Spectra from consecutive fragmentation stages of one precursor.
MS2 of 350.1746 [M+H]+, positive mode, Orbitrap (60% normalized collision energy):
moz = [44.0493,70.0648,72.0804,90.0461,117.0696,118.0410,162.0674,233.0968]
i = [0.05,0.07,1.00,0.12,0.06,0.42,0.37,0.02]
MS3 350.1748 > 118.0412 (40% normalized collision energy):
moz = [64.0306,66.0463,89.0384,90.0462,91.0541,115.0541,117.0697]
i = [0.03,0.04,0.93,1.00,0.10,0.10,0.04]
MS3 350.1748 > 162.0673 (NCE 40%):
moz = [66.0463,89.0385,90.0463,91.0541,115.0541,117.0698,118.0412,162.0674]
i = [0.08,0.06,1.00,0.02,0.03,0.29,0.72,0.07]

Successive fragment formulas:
C22H24NO3+ -(C14H18NO2)-> C8H6O+
C22H24NO3+ -(C12H14NO)-> C10H10O2+
Assigned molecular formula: C22H23NO3. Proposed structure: CN(C)CCOC(=O)c1ccc(COc2cccc3ccccc23)cc1. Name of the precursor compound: 2-(dimethylamino)ethyl 4-[(1-naphthyloxy)methyl]benzoate.
